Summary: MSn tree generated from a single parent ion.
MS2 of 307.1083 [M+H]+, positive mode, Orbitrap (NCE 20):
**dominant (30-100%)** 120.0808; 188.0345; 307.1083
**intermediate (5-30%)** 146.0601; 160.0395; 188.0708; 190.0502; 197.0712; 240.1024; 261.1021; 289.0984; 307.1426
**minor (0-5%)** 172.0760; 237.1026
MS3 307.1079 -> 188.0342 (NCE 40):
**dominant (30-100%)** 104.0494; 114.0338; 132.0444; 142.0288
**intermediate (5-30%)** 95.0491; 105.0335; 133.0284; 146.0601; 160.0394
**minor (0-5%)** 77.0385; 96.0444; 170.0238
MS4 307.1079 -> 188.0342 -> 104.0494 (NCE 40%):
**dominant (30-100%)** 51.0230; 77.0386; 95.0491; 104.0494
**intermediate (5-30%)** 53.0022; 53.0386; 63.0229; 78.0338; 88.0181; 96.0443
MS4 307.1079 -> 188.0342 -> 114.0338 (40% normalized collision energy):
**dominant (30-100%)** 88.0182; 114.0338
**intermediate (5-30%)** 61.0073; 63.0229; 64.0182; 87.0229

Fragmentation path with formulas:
C18H15N2O3+ -(C8H9N)-> C10H6NO3+ -(C3O3)-> C7H6N+
C18H15N2O3+ -(C8H9N)-> C10H6NO3+ -(C2H2O3)-> C8H4N+
{"formula": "C18H14N2O3", "class": "Cinnamic acids and derivatives / Hydroxycinnamic acids and derivatives", "smiles": "O=C(C(C#N)=Cc1ccc(O)c(O)c1)N1CCc2ccccc21", "name": "Tyrphostin AG 528"}
